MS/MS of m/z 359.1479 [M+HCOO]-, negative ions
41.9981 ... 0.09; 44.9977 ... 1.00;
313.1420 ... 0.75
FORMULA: C15H18N6O2
FRAGMENTS: 313.1420 C15H17N6O2-; 41.9981 CNO-
NEUTRAL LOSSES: CH2O2 (formic acid from the adduct) to 313.1420
SMILES: NC(=O)c1ccc(C(=O)N2CCCC(Cn3ccnn3)C2)nc1
INSTRUMENT: Orbitrap ID-X
COLLISION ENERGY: NCE 20
